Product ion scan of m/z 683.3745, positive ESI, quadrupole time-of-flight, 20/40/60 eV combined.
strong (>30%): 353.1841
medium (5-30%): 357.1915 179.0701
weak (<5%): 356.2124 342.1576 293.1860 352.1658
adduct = [2M+Na]+
formula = C19H26N2O3
fragments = 353.1841 C19H26N2NaO3+
rdbe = 8
groups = amide, lactam, benzene ring, piperazine
smiles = CC(C)CC1C(=O)NCCN1C(=O)c1cccc(C2CCOC2)c1
